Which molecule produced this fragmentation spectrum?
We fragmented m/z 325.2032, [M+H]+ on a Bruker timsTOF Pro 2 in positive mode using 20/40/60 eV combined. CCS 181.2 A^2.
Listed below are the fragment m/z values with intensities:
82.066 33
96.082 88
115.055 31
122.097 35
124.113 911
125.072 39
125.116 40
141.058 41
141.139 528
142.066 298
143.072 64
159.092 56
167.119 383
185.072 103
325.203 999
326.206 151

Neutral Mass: 324.1950
Precursor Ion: C19H25N4O+
Fragments: 185.072 C11H9N2O+, 167.119 C9H15N2O+, 159.092 C10H11N2+, 142.066 C10H8N+, 141.139 C8H17N2+, 141.058 C10H7N+, 124.113 C8H14N+, 96.082 C6H10N+
Formula: C19H24N4O
Rdbe: 10
Groups: tertiary amine; urea; benzene ring; pyridine; piperidine
Smiles: c1ccc2cc(CNC(=O)NC3CCN(CC=C)CC3)ccc2n1
Name: 3-[1-(prop-2-en-1-yl)piperidin-4-yl]-1-[(quinolin-6-yl)methyl]urea
